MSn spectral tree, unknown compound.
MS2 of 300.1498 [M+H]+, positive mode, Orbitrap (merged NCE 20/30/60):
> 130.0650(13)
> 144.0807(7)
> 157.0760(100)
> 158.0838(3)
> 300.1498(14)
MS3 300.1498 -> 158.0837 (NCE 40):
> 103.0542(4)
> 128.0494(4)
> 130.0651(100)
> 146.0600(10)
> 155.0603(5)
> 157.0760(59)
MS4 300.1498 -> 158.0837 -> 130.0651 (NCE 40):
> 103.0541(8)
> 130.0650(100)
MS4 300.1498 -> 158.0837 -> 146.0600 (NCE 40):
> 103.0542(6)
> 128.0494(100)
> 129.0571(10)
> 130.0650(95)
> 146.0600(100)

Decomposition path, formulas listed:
C20H18N3+ -(C10H8N)-> C10H10N2+ -(CH2N)-> C9H8N+
{"formula": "C20H17N3", "smiles": "c1(CNCc2ccc3ccccc3n2)ccc2ccccc2n1", "name": "bis(quinolylmethyl)amine"}
